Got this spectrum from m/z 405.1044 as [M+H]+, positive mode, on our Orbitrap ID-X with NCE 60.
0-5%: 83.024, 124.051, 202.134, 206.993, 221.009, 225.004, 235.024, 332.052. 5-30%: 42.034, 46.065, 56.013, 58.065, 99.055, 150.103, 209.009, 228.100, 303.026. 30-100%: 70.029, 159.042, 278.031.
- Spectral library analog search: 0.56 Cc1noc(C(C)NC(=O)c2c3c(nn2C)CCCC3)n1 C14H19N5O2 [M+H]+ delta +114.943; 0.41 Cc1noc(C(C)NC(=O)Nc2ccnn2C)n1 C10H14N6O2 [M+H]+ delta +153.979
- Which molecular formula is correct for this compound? C15H16ClF3N6O2
- Report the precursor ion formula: C15H17ClF3N6O2+
- Write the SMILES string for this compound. CN(C)C(=O)Cn1nc2n(c1=O)CCN(c1ncc(C(F)(F)F)cc1Cl)C2
